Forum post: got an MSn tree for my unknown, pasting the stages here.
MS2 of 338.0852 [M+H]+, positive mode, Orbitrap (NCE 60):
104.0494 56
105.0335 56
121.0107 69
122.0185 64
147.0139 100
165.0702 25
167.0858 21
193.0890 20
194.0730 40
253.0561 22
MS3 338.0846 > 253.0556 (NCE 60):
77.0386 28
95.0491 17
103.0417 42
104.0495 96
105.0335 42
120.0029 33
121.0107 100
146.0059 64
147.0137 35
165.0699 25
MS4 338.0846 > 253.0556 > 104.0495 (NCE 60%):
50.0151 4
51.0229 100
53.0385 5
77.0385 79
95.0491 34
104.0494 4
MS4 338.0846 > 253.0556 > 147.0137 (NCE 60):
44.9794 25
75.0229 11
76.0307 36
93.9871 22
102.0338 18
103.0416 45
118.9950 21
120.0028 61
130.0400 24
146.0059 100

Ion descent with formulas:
C19H16NO3S+ -(C4H5O2)-> C15H11NOS+ -(C7H6O)-> C8H5NS+
1. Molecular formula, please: C19H15NO3S
2. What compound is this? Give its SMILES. O=C1OCCC1Sc1nc(-c2ccccc2)c(-c2ccccc2)o1
